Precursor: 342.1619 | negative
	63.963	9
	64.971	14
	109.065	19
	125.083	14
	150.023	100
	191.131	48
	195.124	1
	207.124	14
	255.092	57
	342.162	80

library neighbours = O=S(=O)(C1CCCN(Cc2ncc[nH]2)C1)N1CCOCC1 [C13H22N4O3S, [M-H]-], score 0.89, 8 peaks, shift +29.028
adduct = [M-H]-
formula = C14H25N5O3S
smiles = O1CCN(S(=O)(=O)C2CCCN(Cc3n[nH]c(CC)n3)C2)CC1
instrument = Bruker timsTOF Pro 2
collision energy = stepped 20/40/60 eV
ccs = 174.4
